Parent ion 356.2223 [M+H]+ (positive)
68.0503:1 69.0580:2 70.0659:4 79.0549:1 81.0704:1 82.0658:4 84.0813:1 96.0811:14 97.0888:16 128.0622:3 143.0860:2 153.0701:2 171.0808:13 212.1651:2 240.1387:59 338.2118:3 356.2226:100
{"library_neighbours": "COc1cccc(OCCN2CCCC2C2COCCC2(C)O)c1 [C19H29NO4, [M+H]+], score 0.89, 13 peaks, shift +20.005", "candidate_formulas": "C22H29NO3 (+0.8 ppm), C20H31F2NS (+1.4 ppm), C11H29N7O6 (-8.2 ppm), C18H25N7O (+8.3 ppm); 31 CHNOPSFCl formulas within 10 ppm", "formula": "C22H29NO3", "name": "4-methyl-3-{1-[2-(naphthalen-1-yloxy)ethyl]pyrrolidin-2-yl}oxan-4-ol", "smiles": "CC1(O)CCOCC1C1CCCN1CCOc1cccc2ccccc12", "instrument": "Bruker timsTOF Pro 2", "collision_energy": "20/40/60 eV combined", "ccs": "181.0"}
